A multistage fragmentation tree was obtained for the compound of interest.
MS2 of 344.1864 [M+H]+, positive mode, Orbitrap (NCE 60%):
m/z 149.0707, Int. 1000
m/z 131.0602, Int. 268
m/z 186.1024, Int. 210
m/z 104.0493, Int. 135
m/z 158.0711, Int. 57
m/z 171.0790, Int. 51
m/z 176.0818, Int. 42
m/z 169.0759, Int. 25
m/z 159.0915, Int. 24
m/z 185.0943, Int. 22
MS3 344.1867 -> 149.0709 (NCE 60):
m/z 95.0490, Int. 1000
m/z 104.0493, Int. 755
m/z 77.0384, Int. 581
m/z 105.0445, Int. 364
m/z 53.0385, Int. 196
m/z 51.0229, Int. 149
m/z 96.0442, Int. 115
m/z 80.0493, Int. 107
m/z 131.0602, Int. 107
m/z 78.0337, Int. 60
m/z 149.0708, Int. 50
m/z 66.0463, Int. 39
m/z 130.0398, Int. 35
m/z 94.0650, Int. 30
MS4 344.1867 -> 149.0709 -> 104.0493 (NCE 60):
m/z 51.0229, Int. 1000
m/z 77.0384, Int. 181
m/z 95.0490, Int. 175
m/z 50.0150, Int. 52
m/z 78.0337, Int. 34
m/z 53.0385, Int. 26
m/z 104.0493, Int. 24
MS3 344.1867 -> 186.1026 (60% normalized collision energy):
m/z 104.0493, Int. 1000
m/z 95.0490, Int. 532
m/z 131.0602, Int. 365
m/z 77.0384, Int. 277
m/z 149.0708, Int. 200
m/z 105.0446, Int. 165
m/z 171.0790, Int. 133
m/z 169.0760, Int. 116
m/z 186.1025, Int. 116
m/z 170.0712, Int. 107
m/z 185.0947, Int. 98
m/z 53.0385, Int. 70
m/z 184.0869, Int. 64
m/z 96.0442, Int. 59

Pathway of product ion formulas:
C21H22N5+ -(C10H10N2)-> C11H12N3+
formula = C21H21N5
smiles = n1c(C2CC2)n(C2CN(c3nc(C)cc(C)c3C#N)C2)c2ccccc12
